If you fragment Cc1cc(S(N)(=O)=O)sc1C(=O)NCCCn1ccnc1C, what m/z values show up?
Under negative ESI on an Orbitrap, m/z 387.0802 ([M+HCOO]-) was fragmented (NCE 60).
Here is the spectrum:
> 175.9847;100%
> 70.9959;27%
> 78.0348;21%
> 103.9812;13%
> 77.9653;7%
> 79.9811;6%
> 57.9754;4%
> 219.9748;3%
> 111.0148;3%
